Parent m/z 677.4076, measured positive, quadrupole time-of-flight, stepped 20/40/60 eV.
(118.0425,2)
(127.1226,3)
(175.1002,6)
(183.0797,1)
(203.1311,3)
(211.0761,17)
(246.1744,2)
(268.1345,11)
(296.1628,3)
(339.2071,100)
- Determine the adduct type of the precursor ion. [2M+H]+
- Which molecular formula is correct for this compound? C21H26N2O2
- What's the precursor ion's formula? C42H53N4O4+
- Can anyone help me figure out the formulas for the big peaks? 339.2071 C21H27N2O2+; 268.1345 C17H18NO2+; 211.0761 C14H11O2+
- SMILES: CCN1CCCN(C(=O)c2ccc(COc3ccccc3)cc2)CC1
- Identify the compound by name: 1-ethyl-4-[4-(phenoxymethyl)benzoyl]-1,4-diazepane
